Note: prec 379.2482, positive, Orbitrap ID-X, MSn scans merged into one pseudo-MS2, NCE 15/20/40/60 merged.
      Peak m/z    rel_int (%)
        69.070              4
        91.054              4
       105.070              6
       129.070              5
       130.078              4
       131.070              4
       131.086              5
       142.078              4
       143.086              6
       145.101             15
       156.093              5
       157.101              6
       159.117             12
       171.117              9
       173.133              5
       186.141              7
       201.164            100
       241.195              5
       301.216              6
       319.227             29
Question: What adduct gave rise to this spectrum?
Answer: [M+H]+
Question: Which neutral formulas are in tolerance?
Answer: C22H34O5 (+0.8 ppm), C19H35FO6 (-2.2 ppm), C15H32ClFN8 (-3.5 ppm), C23H35FOS (+4.4 ppm), C15H31FN6O4 (+4.9 ppm); 17 CHNOPSFCl formulas within 5 ppm
Question: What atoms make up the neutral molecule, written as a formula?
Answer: C22H34O5
Question: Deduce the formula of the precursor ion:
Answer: C22H35O5+
Question: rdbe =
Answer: 6
Question: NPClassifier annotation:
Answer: Terpenoids / Diterpenoids
Question: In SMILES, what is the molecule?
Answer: CC(=O)OCC1=CCC2C(C)(C)CCCC2(C)C12CCC(C)(CC(=O)O)O2
Question: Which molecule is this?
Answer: 17-Acetoxygrindelic acid
Question: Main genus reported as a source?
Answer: Grindelia
